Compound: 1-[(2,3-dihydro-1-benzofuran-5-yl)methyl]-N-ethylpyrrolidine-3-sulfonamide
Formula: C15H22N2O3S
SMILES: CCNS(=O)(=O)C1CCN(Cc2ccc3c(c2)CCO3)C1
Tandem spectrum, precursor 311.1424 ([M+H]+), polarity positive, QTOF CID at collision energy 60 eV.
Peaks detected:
77.0390	21
79.0547	26
103.0546	18
105.0708	37
115.0553	4
133.0657	100
